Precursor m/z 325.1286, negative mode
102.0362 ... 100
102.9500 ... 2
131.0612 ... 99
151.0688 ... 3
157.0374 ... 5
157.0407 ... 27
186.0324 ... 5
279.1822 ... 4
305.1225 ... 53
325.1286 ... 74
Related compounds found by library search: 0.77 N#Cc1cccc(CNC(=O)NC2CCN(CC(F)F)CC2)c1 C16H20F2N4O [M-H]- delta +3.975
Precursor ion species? [M-H]-
Monoisotopic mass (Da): 326.1354
Which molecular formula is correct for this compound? C15H17F3N4O
Functional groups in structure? tertiary amine; nitrile; urea; benzene ring; pyrrolidine; trifluoromethyl
Name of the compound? 1-[(3-cyanophenyl)methyl]-3-[1-(2,2,2-trifluoroethyl)pyrrolidin-3-yl]urea
Any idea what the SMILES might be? N#Cc1cccc(CNC(=O)NC2CCN(CC(F)(F)F)C2)c1
Which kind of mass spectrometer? Bruker timsTOF Pro 2
Which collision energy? 20/40/60 eV combined
CCS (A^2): 177.4
